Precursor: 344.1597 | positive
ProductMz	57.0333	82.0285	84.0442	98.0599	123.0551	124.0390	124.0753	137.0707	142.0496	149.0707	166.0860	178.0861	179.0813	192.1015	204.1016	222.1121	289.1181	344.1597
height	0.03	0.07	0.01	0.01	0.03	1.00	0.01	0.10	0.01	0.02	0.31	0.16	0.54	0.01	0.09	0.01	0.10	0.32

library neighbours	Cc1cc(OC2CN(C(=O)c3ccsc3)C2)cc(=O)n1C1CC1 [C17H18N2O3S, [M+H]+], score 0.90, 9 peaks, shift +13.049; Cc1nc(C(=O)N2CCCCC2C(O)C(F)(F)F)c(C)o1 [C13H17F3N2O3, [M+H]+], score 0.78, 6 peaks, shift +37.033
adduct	[M+H]+
neutral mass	343.1532
candidate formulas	C10H25N5O6S (-0.4 ppm), C12H22N7O3P (+0.7 ppm), C18H21N3O4 (-2.3 ppm), C11H26FN5O2S2 (+3.6 ppm), C16H20F3N3O2 (+4.8 ppm); 25 CHNOPSFCl formulas within 5 ppm
formula	C18H21N3O4
fragments	204.1016 C12H14NO2+; 179.0813 C9H11N2O2+; 178.0861 C10H12NO2+; 166.0860 C9H12NO2+; 137.0707 C7H9N2O+; 124.0390 C6H6NO2+; 82.0285 C4H4NO+; 57.0333 C3H5O+
smiles	Cc1noc(C)c1C(=O)N1CC(Oc2cc(C)n(C3CC3)c(=O)c2)C1
instrument	Orbitrap ID-X
collision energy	NCE 30%
